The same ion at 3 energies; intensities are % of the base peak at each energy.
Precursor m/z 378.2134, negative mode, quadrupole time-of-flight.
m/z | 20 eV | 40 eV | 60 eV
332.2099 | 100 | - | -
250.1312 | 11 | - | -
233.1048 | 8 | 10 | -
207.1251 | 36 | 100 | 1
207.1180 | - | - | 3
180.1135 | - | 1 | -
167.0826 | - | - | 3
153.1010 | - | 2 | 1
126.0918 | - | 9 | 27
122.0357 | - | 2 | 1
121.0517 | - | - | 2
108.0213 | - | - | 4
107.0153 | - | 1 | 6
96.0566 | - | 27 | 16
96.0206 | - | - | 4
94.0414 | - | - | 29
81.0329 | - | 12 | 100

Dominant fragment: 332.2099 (C17H26N5O2-) at low energy, 81.0329 (C5H5O-) at high energy.
1. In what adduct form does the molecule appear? [M+HCOO]-
2. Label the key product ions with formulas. 332.2099 C17H26N5O2-; 250.1312 C11H16N5O2-; 233.1048 C11H13N4O2-; 207.1251 C10H15N4O-; 126.0918 C7H12NO-; 96.0566 C4H6N3-; 94.0414 C4H4N3-; 81.0329 C5H5O-
3. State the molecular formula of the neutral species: C17H27N5O2
4. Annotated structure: C=CCC(CC)NC(=O)Nc1cnn(CC(=O)NC2CCCC2)c1
